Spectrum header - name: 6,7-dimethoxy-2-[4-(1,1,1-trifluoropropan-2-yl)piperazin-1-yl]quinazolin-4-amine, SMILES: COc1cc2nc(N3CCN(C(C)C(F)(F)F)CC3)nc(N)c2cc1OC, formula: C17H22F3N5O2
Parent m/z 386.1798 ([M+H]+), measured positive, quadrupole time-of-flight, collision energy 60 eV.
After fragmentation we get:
strong (>30%): 231.089 [C11H11N4O2+]
medium (5-30%): 120.063 [C5H8F2N+] 140.069 [C5H9F3N+] 174.091 202.086 203.094 204.081 205.078 229.073 [C11H9N4O2+] 233.104 [C11H13N4O2+] 247.120 [C12H15N4O2+] 257.104 [C13H13N4O2+]
CCS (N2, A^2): 193.5
